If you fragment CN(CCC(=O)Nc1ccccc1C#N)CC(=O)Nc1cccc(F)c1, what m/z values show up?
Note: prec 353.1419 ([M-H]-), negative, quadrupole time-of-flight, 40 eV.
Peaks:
s above 30% of base peak: 181.0793; 117.0460; 110.0415
w below 5%: 241.1118
CCS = 190.1
